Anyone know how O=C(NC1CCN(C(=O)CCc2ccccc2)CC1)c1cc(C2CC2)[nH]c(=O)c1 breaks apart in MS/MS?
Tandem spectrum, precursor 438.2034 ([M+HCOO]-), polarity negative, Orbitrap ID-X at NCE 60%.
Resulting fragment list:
41.9981	108	CNO-
44.9978	36
66.0345	47	C4H4N-
106.0660	87	C7H8N-
125.0718	28	C6H9N2O-
132.0453	52	C8H6NO-
134.0609	999	C8H8NO-
148.0766	30	C9H10NO-
260.1408	145	C14H18N3O2-
